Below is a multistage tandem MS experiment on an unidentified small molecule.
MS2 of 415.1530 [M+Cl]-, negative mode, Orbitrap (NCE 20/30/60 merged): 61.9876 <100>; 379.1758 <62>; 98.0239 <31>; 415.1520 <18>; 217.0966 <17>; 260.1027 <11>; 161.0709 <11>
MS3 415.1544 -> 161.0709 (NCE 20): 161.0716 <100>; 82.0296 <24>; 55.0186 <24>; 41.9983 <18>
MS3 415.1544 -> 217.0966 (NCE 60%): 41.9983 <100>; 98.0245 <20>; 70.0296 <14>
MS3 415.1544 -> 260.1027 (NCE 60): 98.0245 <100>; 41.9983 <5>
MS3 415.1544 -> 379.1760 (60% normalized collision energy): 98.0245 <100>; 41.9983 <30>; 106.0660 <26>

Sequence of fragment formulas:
C21H24ClN4O3- -(C12H15ClN2O2)-> C9H9N2O-
C21H24ClN4O3- -(C9H11ClN2O)-> C12H13N2O2-
C21H24ClN4O3- -(C8H10ClN)-> C13H14N3O3-
C21H24ClN4O3- -(ClH)-> C21H23N4O3-
FORMULA	C21H24N4O3
SMILES	O=C(CCNC(=O)C1CC(=O)N(Cc2ccccc2)C1)NCc1cccnc1
